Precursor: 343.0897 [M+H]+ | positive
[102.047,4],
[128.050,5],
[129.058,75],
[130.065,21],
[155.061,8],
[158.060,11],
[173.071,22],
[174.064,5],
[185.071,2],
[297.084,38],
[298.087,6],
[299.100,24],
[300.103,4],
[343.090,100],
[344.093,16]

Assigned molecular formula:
C18H12F2N2O3
Resolved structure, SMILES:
O=C(O)C(NC(=O)c1ccc2ncccc2c1)c1ccc(F)c(F)c1
Instrument:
Bruker timsTOF Pro 2
Which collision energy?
stepped 20/40/60 eV
CCS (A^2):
187.7
